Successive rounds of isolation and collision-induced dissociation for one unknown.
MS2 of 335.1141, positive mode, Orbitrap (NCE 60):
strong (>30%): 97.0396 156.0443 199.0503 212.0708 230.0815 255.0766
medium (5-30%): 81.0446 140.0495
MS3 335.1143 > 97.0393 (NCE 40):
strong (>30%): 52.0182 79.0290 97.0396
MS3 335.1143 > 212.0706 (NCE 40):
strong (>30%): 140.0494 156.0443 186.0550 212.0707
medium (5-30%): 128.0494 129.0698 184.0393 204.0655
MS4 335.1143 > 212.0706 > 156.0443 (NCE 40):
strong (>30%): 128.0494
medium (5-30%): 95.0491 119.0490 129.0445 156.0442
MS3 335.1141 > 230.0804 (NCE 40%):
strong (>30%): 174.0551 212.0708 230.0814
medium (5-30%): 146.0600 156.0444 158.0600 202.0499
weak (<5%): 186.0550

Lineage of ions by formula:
C18H15N4O3+ -(C5H5N3O)-> C13H10NO2+ -(C3H4O)-> C10H6NO+
- Which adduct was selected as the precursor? [M+H]+
- So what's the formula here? C18H14N4O3
- Best-matching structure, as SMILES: C(=O)(Nc1cccc(-c2ccc3c(c2)OCCO3)n1)c1cnccn1
